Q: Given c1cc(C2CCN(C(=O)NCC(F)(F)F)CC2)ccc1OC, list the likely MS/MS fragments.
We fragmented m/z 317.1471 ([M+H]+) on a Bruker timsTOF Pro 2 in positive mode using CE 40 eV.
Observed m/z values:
TALL (>30%): 84.0816 [C5H10N+]	121.0653 [C8H9O+]
MEDIUM (5-30%): 192.1389	190.0871 [C11H12NO2+]	147.0811	175.1120 [C12H15O+]	160.0888 [C11H12O+]	106.0105 [C3H2F2NO+]	82.0657 [C5H8N+]	133.0653 [C9H9O+]
SHORT (<5%): 91.0548	176.1099
CCS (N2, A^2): 176.5
